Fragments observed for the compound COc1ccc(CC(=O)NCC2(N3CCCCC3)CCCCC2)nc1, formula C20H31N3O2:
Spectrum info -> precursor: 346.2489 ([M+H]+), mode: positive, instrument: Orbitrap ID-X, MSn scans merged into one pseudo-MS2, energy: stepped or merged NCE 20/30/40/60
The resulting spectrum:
m/e	relative abundance
55.054	12.1
63.023	19.6
67.054	10.9
79.042	18.3
90.034	37.9
95.086	25.3
135.032	9.3
136.039	34.3
150.055	100.0
167.082	12.7
261.160	39.2
346.249	8.4
